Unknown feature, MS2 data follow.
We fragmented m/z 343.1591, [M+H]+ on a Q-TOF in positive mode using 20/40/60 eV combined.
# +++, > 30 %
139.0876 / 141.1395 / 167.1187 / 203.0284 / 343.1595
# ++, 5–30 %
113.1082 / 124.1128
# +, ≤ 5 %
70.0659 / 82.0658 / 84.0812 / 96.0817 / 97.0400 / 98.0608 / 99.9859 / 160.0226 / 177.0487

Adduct [M+H]+ -> M = 343.1591 - 1.0073 = 342.1518 Da
54 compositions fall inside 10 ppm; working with C18H22N4OS (+1.1 ppm; RDBE 10).
Here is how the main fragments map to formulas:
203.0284 C10H7N2OS+, loss of C8H16N2
167.1187 C9H15N2O+, loss of C9H8N2S
141.1395 C8H17N2+, loss of C10H6N2OS
139.0876 C7H11N2O+, loss of C11H12N2S
113.1082 C6H13N2+, loss of C12H10N2OS
Correct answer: O=C(Nc1cc(-c2ccccc2)ns1)N1CCC(N2CCCC2)C1 with formula C18H22N4OS
